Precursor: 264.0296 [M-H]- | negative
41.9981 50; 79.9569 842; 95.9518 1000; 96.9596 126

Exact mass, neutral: 265.0369. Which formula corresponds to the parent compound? C7H11N3O6S. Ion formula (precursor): C7H10N3O6S-. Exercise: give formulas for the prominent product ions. 96.9596 HO4S-, 95.9518 O4S-, 79.9569 O3S-, 41.9981 CNO-. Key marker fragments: 96.9596 = hydrogen sulfate; 79.9569 = SO3 radical anion; 41.9981 = cyanate. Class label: Amino acids, peptides, and analogues. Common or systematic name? Avibactam. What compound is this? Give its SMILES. NC(=O)C1CCC2CN1C(=O)N2OS(=O)(=O)O. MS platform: Orbitrap ID-X. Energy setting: NCE 60.
